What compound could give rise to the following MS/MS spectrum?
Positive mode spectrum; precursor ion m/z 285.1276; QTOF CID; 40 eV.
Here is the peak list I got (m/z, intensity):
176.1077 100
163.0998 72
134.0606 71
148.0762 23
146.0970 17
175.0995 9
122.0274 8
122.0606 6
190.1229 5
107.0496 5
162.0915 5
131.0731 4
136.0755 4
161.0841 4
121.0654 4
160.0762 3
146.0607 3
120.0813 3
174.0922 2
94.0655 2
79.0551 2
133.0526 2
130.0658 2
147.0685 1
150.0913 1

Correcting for [M+H]+, the parent compound comes out at 285.1276 - 1.0073 = 284.1203 Da.
Elemental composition C13H20N2O3S (+3.0 ppm, RDBE 5), picked from 30 formulas within 10 ppm.
Formulas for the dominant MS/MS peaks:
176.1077 C11H14NO+, loss of C2H7NO2S
175.0995 C11H13NO+, loss of C2H8NO2S
163.0998 C10H13NO+, loss of C3H8NO2S
148.0762 C9H10NO+, loss of C4H11NO2S
146.0970 C10H12N+, loss of C3H9NO3S
134.0606 C8H8NO+, loss of C5H13NO2S
122.0274 C3H8NO2S+, loss of C10H13NO
Proposed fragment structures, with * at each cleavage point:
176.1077 *CN1CC(C)Oc2cc(C)ccc21
175.0995 *CN1CC(C)Oc2cc(C)ccc21
163.0998 *N1CC(C)Oc2cc(C)ccc21
122.0274 *CCNS(C)(=O)=O
Output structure C(CNS(C)(=O)=O)N1CC(C)Oc2cc(C)ccc21, formula C13H20N2O3S.
Note: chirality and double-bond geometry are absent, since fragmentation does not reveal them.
